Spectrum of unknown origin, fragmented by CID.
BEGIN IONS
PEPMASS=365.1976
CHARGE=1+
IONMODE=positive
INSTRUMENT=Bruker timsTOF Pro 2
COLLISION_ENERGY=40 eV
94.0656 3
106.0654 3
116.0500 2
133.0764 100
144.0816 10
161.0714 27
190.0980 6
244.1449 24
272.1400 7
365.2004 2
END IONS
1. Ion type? [M+H]+
2. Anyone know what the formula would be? C21H24N4O2
3. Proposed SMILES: O=C(Nc1ccccc1)C1CCN(C(=O)c2ccc3c(n2)CNCC3)CC1
